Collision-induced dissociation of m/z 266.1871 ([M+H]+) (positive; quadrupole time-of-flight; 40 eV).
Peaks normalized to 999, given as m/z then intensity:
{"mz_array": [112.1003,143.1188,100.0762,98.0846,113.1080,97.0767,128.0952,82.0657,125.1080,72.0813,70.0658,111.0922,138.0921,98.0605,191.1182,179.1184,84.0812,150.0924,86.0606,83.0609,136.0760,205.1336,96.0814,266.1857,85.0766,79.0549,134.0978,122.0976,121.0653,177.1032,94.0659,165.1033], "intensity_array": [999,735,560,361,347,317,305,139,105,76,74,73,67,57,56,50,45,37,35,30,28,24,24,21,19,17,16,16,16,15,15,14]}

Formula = C14H23N3O2
Name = {1-methyl-4-[(4,5,6,7-tetrahydro-1,2-benzoxazol-3-yl)methyl]piperazin-2-yl}methanol
Smiles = CN1CCN(Cc2noc3c2CCCC3)CC1CO
